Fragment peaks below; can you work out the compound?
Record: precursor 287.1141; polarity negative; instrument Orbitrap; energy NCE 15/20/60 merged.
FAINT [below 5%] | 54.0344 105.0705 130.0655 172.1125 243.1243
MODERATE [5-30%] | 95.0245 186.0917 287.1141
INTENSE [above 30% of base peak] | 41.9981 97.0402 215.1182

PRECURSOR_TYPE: [M-H]-. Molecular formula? C14H16N4O3. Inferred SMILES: Cc1cccc(C)c1CNC(=O)c1cn(CC(=O)O)nn1.
